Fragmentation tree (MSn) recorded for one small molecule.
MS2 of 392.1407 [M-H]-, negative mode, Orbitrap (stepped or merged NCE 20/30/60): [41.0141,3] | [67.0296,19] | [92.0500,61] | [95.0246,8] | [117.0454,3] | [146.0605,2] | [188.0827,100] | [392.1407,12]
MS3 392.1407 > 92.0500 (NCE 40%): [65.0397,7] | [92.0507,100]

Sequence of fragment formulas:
C17H22N5O4S- -(C11H16N4O4S)-> C6H6N-
1. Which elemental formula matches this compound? C17H23N5O4S
2. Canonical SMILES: CC1N=C(C(=O)NCCN2CCS(=O)(=O)CC2)NN(c2ccccc2)C1=O
